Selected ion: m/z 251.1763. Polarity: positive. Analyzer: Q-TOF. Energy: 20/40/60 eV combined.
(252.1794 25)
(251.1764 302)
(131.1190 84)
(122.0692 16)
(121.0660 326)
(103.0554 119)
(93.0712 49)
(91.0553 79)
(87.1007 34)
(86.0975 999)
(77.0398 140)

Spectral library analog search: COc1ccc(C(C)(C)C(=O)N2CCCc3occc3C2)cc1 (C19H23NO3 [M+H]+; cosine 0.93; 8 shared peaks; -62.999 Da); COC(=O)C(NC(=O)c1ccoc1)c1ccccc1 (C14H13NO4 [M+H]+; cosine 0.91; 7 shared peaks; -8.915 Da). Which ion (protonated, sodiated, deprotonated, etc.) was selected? [M+H]+. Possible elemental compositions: C11H23FN2O3 (-1.0 ppm), C14H22N2O2 (+3.6 ppm), C7H19FN8O (+9.7 ppm); 8 CHNOPSFCl formulas within 10 ppm. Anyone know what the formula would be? C14H22N2O2. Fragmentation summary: 121.0660 C8H9O+; 86.0975 C5H12N+; 77.0398 C6H5+. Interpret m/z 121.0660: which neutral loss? C6H14N2O. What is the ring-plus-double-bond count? 5. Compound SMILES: CCN(CC)CC(=O)NC(C)c1cccc(O)c1.
